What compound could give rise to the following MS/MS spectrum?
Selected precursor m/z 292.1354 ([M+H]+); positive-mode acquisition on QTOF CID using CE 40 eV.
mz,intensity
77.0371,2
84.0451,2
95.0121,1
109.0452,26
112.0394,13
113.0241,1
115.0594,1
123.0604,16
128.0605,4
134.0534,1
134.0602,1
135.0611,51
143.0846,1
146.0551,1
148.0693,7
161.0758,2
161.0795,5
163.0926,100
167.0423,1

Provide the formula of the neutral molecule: C16H18FNO3. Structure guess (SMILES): CC1CCc2c(F)cccc2C1NC(=O)C1CC1C(=O)O.
